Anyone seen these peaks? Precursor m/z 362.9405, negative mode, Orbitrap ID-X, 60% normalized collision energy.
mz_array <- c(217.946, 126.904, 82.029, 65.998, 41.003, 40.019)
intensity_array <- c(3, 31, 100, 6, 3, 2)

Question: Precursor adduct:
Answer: [M+Cl]-
Question: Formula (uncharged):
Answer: C11H9IN2O2
Question: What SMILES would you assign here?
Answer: Cc1oncc1C(=O)Nc1ccc(I)cc1
